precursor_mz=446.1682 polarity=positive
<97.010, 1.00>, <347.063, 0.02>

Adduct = [M+H]+
Neutral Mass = 445.1606
Formula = C21H27N5O2S2
Precursor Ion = C21H28N5O2S2+
Fragments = 97.010 C5H5S+
Smiles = CCn1nc(C)c2nc(SCC(=O)NC3CCCCC3)n(Cc3cccs3)c(=O)c21
Instrument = Orbitrap ID-X
Collision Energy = 30% (normalized)
